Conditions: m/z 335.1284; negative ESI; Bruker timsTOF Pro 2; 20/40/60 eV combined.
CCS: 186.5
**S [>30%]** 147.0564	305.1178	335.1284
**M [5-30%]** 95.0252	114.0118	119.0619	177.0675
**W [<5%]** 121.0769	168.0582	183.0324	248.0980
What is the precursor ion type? [M-H]-
Q: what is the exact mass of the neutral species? 336.1353
Which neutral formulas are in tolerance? C8H23Cl2FN8O (+0.3 ppm), C16H21ClN4O2 (+1.1 ppm), C14H26ClN2O3P (-3.8 ppm), C15H25ClO6 (+5.1 ppm), C17H24N2OS2 (+7.9 ppm); 63 CHNOPSFCl formulas within 10 ppm
Which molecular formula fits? C16H21ClN4O2
Fragment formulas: 305.1178 C15H18ClN4O-, 147.0564 C8H7N2O-, 114.0118 C5H5ClN-
Rings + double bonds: 8
Proposed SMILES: CN(Cc1cc(Cl)cn1C)C(=O)C1CCCOC1c1ccn[nH]1
